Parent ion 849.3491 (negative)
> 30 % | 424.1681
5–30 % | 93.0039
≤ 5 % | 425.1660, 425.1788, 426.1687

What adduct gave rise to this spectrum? [2M-H]-
Which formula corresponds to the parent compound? C23H27N3O3S
Can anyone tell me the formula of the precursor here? C46H53N6O6S2-
What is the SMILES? CCS(=O)(=O)NCc1ccc(C(=O)N2CCC(c3cc4ccccc4[nH]3)CC2)cc1
Known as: N-({4-[4-(1H-indol-2-yl)piperidine-1-carbonyl]phenyl}methyl)ethane-1-sulfonamide
Instrument: Bruker timsTOF Pro 2
Energy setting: 40 eV
